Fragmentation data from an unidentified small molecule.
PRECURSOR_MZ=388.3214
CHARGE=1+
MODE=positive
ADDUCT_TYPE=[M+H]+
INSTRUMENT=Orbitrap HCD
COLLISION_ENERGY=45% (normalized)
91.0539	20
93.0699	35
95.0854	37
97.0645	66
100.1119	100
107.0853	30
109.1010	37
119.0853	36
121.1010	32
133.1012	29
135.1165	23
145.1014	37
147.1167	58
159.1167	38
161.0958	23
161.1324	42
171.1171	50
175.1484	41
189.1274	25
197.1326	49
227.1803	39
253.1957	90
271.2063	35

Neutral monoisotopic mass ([M+H]+): 388.3214 - 1.0073 = 387.3141 Da
Candidates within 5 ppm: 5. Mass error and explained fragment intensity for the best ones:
C18H41N7S -0.8 ppm, 34%
C25H41NO2 +1.0 ppm, 86%
C18H38FN7O +5.0 ppm, 54%
Assigned: C25H41NO2; ppm error +1.0; rings + double bonds 6.
What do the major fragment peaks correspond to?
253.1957 C19H25+, loss of C6H17NO2
197.1326 C15H17+, loss of C10H25NO2
171.1171 C13H15+, loss of C12H27NO2
161.1324 C12H17+, loss of C13H25NO2
147.1167 C11H15+, loss of C14H27NO2
100.1119 C6H14N+, loss of C19H28O2
97.0645 C6H9O+, loss of C19H33NO
Note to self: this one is CCN(CC)CCOC1CCC2(C)C(=CCC3C4CCC(=O)C4(C)CCC32)C1, C25H41NO2.
Superclass/class: Androstane steroids
